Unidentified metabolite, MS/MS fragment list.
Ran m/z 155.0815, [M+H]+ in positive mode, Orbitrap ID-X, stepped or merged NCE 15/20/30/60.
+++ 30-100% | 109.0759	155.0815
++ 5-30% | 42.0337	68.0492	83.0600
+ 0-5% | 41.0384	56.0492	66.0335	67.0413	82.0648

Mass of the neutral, [M+H]+ basis: 155.0815 - 1.0073 = 154.0742 Da
Within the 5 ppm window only C7H10N2O2 is returned (error 0.0 ppm, RDBE 4).
Main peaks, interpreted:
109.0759 C6H9N2+, loss of formic acid (or H2O + CO) (CH2O2)
83.0600 C4H7N2+, loss of C3H4O2
The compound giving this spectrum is 2-(5-methyl-1H-pyrazol-1-yl)propanoic acid, C7H10N2O2, SMILES Cc1ccnn1C(C)C(=O)O.
